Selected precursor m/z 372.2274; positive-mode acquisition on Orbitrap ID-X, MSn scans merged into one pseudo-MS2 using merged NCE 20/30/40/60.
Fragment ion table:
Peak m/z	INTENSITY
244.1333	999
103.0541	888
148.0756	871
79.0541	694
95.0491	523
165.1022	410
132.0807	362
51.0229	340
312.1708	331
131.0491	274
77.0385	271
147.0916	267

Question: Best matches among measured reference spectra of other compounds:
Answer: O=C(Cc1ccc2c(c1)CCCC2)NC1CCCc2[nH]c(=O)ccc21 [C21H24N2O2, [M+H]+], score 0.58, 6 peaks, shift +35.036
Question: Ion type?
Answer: [M+H]+
Question: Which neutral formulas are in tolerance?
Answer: C21H29N3O3 (-2.1 ppm), C14H26FN9O2 (+2.1 ppm), C14H34FN5OS2 (+3.3 ppm), C14H34N3O6P (+4.3 ppm); 21 CHNOPSFCl formulas within 5 ppm
Question: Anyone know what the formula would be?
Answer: C21H29N3O3
Question: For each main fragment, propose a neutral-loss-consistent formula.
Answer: 244.1333 C15H18NO2+, 148.0756 C9H10NO+, 103.0541 C8H7+
Question: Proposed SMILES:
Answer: CC(C)OCc1ccccc1CC(=O)NC1CC(Cn2cccn2)CC1O
